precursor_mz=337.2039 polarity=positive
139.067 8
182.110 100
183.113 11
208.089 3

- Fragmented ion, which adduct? [M+H]+
- Possible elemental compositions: C19H29ClN2O (-0.6 ppm), C17H25FN4O2 (+1.4 ppm), C17H28N4OS (-5.2 ppm), C12H28N6O3S (+6.7 ppm); 25 CHNOPSFCl formulas within 10 ppm
- Molecular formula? C17H25FN4O2
- Give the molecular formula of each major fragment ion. 182.110 C9H13FN3+; 139.067 C7H8FN2+
- Tentative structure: C1CC(OC)CCC1NC(=O)N1CCN(c2ncccc2F)CC1
- Which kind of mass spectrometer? Bruker timsTOF Pro 2
- Collision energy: 20 eV
- Collision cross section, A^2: 176.9
